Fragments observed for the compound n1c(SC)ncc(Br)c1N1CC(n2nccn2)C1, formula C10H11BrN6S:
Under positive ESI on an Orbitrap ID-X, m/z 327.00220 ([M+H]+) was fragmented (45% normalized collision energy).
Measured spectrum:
Intense (>30%): 202.92750 [C5H4BrN2S+], 243.95420 [C7H7BrN3S+], 231.95416 [C6H7BrN3S+], 257.96964 [C8H9BrN3S+], 178.04351 [C8H8N3S+]. Moderate (5-30%): 216.94319 [C6H6BrN2S+], 164.02779 [C7H6N3S+], 327.00224 [C10H12BrN6S+], 211.98222 [C7H7BrN3+], 242.94647 [C7H6BrN3S+], 180.05920 [C8H10N3S+], 56.04950 [C3H6N+], 179.05144 [C8H9N3S+], 229.93858 [C6H5BrN3S+], 247.94897. Faint (<5%): 133.06349, 53.03860, 165.03575 [C7H7N3S+], 158.95512 [C4H4BrN2+].
